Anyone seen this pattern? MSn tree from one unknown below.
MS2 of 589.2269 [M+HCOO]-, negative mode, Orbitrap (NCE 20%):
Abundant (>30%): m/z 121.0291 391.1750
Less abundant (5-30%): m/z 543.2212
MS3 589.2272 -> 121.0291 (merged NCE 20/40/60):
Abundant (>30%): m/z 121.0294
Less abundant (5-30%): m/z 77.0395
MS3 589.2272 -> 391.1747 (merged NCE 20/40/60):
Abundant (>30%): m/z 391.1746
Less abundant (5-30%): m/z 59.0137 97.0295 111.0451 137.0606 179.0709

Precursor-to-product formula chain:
C30H37O12- -(C23H32O10)-> C7H5O2-
C30H37O12- -(C9H10O5)-> C21H27O7-
Elemental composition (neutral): C29H36O10
Library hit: 10-Deacetylbaccatin III
Structure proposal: OC12CC(O)C(C)=C(C(O)C(=O)C3(C)C(O)CC4OCC4(OC(C)=O)C3C1OC(=O)c1ccccc1)C2(C)C
Reported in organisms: Taxus baccata, Taxus wallichiana, Taxus cuspidata, Taxus brevifolia and others
